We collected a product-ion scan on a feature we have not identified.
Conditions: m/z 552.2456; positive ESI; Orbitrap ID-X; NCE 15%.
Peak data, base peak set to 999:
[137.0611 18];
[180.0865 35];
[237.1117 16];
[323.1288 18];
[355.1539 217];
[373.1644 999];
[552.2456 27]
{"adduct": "[M+NH4]+", "formula": "C27H34O11", "smiles": "COc1ccc(CC2C(=O)OCC2Cc2ccc(OC3OC(CO)C(O)C(O)C3O)c(OC)c2)cc1OC", "name": "Styraxlignolide f"}
